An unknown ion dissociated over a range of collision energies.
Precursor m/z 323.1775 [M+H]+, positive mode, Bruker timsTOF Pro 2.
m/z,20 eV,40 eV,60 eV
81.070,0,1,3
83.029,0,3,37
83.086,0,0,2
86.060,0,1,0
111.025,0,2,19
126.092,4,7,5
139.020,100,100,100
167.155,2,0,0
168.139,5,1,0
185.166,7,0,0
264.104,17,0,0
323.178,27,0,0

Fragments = 264.104 C14H15FNO3+; 139.020 C7H4FO2+; 111.025 C6H4FO+; 83.029 C5H4F+
Formula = C17H23FN2O3
Name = 2-fluoro-4-hydroxy-N-{3-[(propan-2-yl)carbamoyl]cyclohexyl}benzamide
Smiles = CC(C)NC(=O)C1CCCC(NC(=O)c2ccc(O)cc2F)C1
